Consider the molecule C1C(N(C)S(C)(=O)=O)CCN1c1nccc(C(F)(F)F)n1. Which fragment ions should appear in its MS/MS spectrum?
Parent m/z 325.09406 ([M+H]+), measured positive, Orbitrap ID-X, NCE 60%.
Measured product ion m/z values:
  216.07460,100 C9H9F3N3+
  176.04316,28 C6H5F3N3+
  70.06510,22 C4H8N+
  201.05106,20
  165.02717,15
  96.04430,13
  214.05895,12 C9H7F3N3+
  196.06827,11 C9H8F2N3+
  174.02761,11 C6H3F3N3+
  199.04789,8 C9H6F3N2+
  53.03864,6 C4H5+
  187.04795,6 C8H6F3N2+
  192.03806,5
  141.02946,5
  202.05895,4 C8H7F3N3+
  164.04328,4 C5H5F3N3+
